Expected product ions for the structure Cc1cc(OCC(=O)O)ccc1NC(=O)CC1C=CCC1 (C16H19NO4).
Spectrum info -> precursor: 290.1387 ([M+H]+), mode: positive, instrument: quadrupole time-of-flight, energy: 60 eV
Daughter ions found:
77.0395 10 C6H5+
79.0548 4 C6H7+
91.0556 3 C7H7+
92.0504 5 C6H6N+
93.0580 100 C6H7N+
106.0657 6 C7H8N+
107.0498 3 C7H7O+
121.0532 11 C7H7NO+
122.0608 40 C7H8NO+
134.0608 3 C8H8NO+
180.0670 7 C9H10NO3+
